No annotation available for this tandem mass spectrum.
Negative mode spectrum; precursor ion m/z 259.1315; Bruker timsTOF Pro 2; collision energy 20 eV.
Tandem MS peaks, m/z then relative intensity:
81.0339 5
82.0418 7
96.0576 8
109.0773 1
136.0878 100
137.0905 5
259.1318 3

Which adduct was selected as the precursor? [M-H]-
Molecular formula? C12H16N6O
Which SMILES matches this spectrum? Cn1ccc(NC(=O)Nc2ccnn2CC2CC2)n1
